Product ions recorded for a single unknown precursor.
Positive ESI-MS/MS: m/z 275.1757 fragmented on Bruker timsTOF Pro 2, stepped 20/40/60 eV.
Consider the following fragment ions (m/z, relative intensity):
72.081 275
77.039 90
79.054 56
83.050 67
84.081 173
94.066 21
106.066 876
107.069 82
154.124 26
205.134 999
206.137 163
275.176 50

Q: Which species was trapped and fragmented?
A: [M+H]+
Q: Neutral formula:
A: C16H22N2O2
Q: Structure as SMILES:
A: N(CC(=O)Nc1ccccc1)(CC1CCOC1)C1CC1
